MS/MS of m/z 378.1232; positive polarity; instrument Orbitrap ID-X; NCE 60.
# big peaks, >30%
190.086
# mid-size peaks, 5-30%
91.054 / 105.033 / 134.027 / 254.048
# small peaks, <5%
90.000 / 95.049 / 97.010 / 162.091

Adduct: [M+H]+
Formula: C16H19N5O4S
Smiles: O=C(c1ccc(S(=O)(=O)N2CCOCC2)cc1)N1CC(n2nccn2)C1
